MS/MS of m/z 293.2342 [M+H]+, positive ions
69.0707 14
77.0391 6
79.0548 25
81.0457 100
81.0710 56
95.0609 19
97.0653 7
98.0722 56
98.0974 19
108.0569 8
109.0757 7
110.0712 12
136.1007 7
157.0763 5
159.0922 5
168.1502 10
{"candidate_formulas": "C16H28N4O (+2.1 ppm), C15H33ClN2O (-4.2 ppm), C15H32O5 (+6.7 ppm), C9H25FN10 (+7.4 ppm), C13H32N4OS (-9.4 ppm); 7 CHNOPSFCl formulas within 10 ppm", "formula": "C16H28N4O", "fragments": "110.0712 C5H8N3+; 98.0974 C6H12N+; 98.0722 C4H8N3+; 95.0609 C5H7N2+; 81.0710 C6H9+; 81.0457 C4H5N2+; 79.0548 C6H7+; 69.0707 C5H9+", "name": "1-(aminomethyl)-N-[5-methyl-1-(3-methylbutyl)-1H-pyrazol-4-yl]cyclopentane-1-carboxamide", "smiles": "Cc1c(NC(=O)C2(CN)CCCC2)cnn1CCC(C)C", "instrument": "Bruker timsTOF Pro 2", "collision_energy": "60 eV", "ccs": "184.5"}
